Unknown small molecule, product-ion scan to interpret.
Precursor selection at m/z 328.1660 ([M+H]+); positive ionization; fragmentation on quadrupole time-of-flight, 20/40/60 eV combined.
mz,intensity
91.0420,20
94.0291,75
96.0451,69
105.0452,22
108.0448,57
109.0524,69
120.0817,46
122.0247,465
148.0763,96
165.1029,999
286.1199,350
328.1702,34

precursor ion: C18H22N3O3+
neutral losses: C3H6 (propene) to 286.1199
formula: C18H21N3O3
groups: amide, phenol, pyridine
smiles: CC(C)Oc1cc(CN(C(=O)c2cccnc2O)C2CC2)ccn1
